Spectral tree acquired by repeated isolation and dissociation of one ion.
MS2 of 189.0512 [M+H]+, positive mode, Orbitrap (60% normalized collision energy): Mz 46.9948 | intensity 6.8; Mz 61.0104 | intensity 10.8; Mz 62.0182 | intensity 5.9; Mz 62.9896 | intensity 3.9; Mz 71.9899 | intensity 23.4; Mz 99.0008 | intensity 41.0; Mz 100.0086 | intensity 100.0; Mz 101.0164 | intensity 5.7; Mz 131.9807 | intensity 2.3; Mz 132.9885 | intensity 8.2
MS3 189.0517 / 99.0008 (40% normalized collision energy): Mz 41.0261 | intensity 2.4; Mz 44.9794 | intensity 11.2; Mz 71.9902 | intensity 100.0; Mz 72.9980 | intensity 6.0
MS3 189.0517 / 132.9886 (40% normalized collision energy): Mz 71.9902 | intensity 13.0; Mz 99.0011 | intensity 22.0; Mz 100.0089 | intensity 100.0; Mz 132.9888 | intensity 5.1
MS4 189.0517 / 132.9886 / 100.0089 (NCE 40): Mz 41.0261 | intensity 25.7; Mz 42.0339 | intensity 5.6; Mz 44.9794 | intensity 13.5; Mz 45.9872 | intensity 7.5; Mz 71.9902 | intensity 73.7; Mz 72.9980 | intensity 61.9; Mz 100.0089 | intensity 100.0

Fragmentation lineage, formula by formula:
C7H13N2S2+, minus C4H10S gives C3H3N2S+
C7H13N2S2+, minus C4H8 gives C3H5N2S2+, minus HS gives C3H4N2S+
{"formula": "C7H12N2S2", "class": "Azoles / Imidazoles", "smiles": "n1cc[nH]c1SSC(C)CC"}
